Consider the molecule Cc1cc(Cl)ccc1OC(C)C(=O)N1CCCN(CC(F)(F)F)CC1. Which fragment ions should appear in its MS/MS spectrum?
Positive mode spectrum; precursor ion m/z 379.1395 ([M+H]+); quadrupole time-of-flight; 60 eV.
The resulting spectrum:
96.0815 / 100;
125.0160 / 61;
164.0691 / 48;
140.0688 / 32;
150.0533 / 31;
124.0377 / 25;
110.0220 / 24;
105.0707 / 23;
141.0112 / 18;
89.0391 / 16;
126.0536 / 13;
152.0687 / 12;
134.0730 / 11;
169.0420 / 9;
77.0391 / 9;
70.0654 / 9;
104.0313 / 9;
144.0630 / 9;
138.0534 / 8
